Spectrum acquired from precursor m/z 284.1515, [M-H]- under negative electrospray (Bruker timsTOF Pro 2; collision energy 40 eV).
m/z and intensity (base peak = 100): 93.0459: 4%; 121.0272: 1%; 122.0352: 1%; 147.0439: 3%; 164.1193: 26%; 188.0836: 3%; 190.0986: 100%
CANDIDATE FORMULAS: C15H19N5O (-0.6 ppm), C15H27NS2 (+1.0 ppm), C7H21ClFN9 (-1.7 ppm), C9H24ClN5O3 (+7.0 ppm), C14H24ClN3O (-7.1 ppm); 14 CHNOPSFCl formulas within 10 ppm
FORMULA: C15H19N5O
PRECURSOR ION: C15H18N5O-
GROUPS: urea, pyridine, pyrazole
SMILES: O=C(Nc1cccnc1)Nc1cc(C2CCCCC2)[nH]n1
NAME: 3-(5-cyclohexyl-1H-pyrazol-3-yl)-1-(pyridin-3-yl)urea
